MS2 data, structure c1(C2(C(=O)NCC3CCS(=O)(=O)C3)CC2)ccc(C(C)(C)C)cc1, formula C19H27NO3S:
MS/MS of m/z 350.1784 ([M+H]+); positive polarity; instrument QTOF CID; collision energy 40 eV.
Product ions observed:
# major
117.0703 [C9H9+]; 151.0394; 179.0708
# moderate
123.0442; 131.0857 [C10H11+]; 152.1435; 173.1330 [C13H17+]
# minor
115.0544 [C9H7+]
CCS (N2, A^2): 191.5
